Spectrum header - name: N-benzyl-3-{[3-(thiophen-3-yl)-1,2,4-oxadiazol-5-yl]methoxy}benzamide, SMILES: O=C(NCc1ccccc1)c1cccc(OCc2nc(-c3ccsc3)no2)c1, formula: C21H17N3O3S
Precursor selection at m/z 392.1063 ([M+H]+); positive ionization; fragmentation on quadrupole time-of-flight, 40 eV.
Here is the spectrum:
m/z;Relative intensity;ion
91.055;999;C7H7+
137.018;82;C6H5N2S+
138.002;28;
201.049;34;
224.059;24;
229.044;31;C12H9N2OS+
240.102;26;C15H14NO2+
257.039;22;
285.034;55;C14H9N2O3S+
CCS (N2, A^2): 189.8
